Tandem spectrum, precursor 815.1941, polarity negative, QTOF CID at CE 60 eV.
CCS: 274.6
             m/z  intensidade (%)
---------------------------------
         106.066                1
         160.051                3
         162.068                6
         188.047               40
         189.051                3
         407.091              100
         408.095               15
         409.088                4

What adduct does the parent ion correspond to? [2M-H]-
Formula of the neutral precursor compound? C21H17ClN4O3
Which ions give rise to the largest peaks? 407.091 C21H16ClN4O3-, 188.047 C9H6N3O2-, 162.068 C8H8N3O-
What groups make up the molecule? amide, benzene ring, pyrazole, pyrimidine, aryl chloride
Structure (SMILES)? Cc1[nH]c2ccnn2c(=O)c1CC(=O)Nc1ccc(Oc2ccccc2Cl)cc1
